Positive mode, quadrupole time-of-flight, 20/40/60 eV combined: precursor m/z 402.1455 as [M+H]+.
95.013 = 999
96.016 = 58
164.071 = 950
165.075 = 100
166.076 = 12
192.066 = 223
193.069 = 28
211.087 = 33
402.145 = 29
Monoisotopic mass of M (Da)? 401.1376. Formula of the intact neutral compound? C23H19N3O4. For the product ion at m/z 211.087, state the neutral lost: C10H9NO3. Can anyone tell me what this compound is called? (2S)-N-[4-(1,3-benzoxazol-2-yl)phenyl]-1-(furan-2-carbonyl)pyrrolidine-2-carboxamide. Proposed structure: O=C(Nc1ccc(-c2nc3ccccc3o2)cc1)C1CCCN1C(=O)c1ccco1.
